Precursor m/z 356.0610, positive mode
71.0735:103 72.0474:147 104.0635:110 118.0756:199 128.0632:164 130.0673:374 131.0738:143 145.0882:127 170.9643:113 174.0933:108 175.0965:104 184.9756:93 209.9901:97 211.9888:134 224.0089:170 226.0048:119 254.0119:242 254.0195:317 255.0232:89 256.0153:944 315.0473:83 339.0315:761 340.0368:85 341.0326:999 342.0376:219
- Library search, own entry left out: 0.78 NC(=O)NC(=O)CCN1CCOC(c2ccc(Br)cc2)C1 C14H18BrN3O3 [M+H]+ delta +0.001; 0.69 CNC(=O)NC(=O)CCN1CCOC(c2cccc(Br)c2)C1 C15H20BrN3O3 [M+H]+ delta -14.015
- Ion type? [M+H]+
- What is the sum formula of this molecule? C14H18BrN3O3
- Putative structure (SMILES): NC(=O)NC(=O)CCN1CCOC(c2cccc(Br)c2)C1
- MS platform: Bruker timsTOF Pro 2
- Which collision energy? 20/40/60 eV combined
- Collision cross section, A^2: 169.2
